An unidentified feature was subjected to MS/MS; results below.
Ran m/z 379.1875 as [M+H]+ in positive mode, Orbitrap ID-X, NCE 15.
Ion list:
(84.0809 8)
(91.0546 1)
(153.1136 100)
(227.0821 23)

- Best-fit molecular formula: C20H22N6O2
- What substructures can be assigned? urea; benzene ring; pyridine; piperidine
- Tentative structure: O=C(Nc1cccn(Cc2ccccc2)c1=O)N1CCC(n2ccnn2)CC1
